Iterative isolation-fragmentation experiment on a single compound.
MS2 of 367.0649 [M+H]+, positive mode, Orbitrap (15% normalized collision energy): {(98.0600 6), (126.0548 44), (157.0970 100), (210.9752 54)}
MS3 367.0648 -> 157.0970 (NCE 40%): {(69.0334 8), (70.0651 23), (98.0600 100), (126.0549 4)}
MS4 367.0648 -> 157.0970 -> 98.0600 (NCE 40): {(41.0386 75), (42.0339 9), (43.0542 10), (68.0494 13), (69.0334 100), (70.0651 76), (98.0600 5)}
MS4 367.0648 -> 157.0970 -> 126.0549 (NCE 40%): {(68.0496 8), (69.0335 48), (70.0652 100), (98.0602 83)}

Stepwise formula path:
C16H20BrN2O3+ -(C9H7BrO)-> C7H13N2O2+ -(C2H5NO)-> C5H8NO+
C16H20BrN2O3+ -(C9H7BrO)-> C7H13N2O2+ -(CH5N)-> C6H8NO2+
Q: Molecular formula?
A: C16H19BrN2O3
Q: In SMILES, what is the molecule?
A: CN(C(=O)CN1CCCC1=O)C1CCOc2ccc(Br)cc21
